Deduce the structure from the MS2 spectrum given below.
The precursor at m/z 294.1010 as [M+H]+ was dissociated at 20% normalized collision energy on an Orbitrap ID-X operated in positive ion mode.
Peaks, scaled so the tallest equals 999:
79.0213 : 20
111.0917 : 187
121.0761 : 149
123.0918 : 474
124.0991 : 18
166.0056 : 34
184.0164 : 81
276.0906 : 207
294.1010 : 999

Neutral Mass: 293.0931
Precursor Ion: C14H17ClN3O2+
Formula: C14H16ClN3O2
Smiles: CCc1nn(C)cc1CNc1ccc(Cl)c(C(=O)O)c1
